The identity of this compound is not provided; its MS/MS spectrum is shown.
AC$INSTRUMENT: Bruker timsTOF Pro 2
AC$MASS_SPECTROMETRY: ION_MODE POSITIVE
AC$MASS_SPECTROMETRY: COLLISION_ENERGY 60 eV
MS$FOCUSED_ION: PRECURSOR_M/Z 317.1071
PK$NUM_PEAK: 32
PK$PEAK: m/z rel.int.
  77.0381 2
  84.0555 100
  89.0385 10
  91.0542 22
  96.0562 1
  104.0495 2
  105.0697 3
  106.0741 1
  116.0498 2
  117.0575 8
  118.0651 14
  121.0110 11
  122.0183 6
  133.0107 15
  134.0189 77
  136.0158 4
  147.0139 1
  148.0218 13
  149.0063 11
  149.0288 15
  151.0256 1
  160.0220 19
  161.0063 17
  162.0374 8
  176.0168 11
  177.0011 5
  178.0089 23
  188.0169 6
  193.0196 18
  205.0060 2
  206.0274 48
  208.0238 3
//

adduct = [M+H]+
formula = C15H16N4O2S
smiles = CCOC(=O)c1cc2cc(NCc3ncnn3C)ccc2s1
